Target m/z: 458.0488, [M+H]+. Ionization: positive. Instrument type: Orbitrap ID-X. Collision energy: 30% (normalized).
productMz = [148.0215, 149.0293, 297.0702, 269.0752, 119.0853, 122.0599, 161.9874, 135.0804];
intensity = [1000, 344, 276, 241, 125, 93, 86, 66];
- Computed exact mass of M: 457.0419
- Formulas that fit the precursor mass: C22H17Cl2N3O2S (-0.7 ppm), C23H6F3N5O3 (-1.6 ppm), C18H15ClF6NO2P (-3.9 ppm); 188 CHNOPSFCl formulas within 5 ppm
- Write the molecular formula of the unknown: C22H17Cl2N3O2S
- Assigned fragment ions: 269.0752 C15H13N2OS+; 161.9874 C6H6Cl2N+; 149.0293 C8H7NS+; 148.0215 C8H6NS+; 122.0599 C7H8NO+
- Substance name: diflapolin
- In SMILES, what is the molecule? Cc1cc(OCc2nc3ccccc3s2)ccc1NC(=O)Nc1ccc(Cl)c(Cl)c1
